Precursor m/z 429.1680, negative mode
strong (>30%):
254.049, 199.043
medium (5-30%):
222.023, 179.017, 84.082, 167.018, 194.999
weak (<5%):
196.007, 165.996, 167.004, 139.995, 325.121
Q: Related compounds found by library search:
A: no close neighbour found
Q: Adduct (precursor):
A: [M+HCOO]-
Q: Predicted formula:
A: C18H28N2O5S
Q: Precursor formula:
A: C19H29N2O7S-
Q: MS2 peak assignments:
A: 254.049 C11H12NO4S-; 222.023 C10H8NO3S-; 199.043 C9H11O3S-; 196.007 C8H6NO3S-; 179.017 C9H7O2S-; 167.018 C8H7O2S-; 84.082 C5H10N-
Q: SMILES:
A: O=S(=O)(CCOC)c1ccc(CNC(=O)N2CCC(C)OC(C)C2)cc1
Q: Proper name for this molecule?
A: rac-(2R,7S)-N-{[4-(2-methoxyethanesulfonyl)phenyl]methyl}-2,7-dimethyl-1,4-oxazepane-4-carboxamide
Q: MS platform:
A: Bruker timsTOF Pro 2
Q: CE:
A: 40 eV
Q: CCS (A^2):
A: 197.7
